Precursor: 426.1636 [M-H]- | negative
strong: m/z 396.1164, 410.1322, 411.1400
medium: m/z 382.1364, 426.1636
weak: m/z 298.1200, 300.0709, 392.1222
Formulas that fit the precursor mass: C23H23F2N3O3 (+0.3 ppm), C24H27FNO3P (-0.9 ppm), C19H22FN9S (+1.4 ppm), C16H29NO12 (+4.5 ppm); 75 CHNOPSFCl formulas within 5 ppm. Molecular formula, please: C23H23F2N3O3. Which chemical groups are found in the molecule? amide; methoxy; aniline nitrogen; benzene ring; pyridine; piperidine; aryl fluoride. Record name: N-(3,4-DIFLUOROPHENYL)-6,7-DIMETHOXY-2-(PIPERIDINE-1-CARBONYL)QUINOLIN-4-AMINE. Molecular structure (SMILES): COc1cc2nc(C(=O)N3CCCCC3)cc(Nc3ccc(F)c(F)c3)c2cc1OC. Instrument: Orbitrap ID-X. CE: NCE 45%.
